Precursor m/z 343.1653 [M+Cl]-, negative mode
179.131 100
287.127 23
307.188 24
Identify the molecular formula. C14H24N6O2. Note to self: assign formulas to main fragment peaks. 307.188 C14H23N6O2-, 179.131 C9H15N4-. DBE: 6. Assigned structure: CCN1CCN(C(=O)NCCNC(C)=O)CC1c1ncc[nH]1. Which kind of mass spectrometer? Bruker timsTOF Pro 2. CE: 20 eV. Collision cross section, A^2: 180.3.
